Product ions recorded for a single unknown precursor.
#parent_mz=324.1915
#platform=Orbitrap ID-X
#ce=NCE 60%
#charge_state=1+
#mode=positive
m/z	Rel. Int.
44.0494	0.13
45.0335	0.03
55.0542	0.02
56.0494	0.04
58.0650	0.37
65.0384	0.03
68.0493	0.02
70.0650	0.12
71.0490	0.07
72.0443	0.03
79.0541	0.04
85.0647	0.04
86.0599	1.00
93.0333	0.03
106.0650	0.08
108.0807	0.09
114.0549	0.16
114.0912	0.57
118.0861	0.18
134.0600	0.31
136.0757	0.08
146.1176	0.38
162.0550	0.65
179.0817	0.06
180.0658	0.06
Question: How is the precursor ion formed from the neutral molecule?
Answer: [M+H]+
Question: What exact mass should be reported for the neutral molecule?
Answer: 323.1845
Question: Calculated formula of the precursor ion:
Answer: C16H26N3O4+
Question: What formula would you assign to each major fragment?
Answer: 162.0550 C9H8NO2+; 114.0912 C6H12NO+; 86.0599 C4H8NO+
Question: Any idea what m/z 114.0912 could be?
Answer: C6H12NO+
Question: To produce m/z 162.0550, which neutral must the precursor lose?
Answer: C7H18N2O2
Question: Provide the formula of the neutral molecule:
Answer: C16H25N3O4
Question: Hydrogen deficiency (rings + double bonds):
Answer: 6
Question: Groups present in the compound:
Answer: amide; methoxy; morpholine
Question: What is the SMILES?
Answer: CCc1c(C(=O)N2CCOCC2CCOC)[nH]c(C)c1C(N)=O
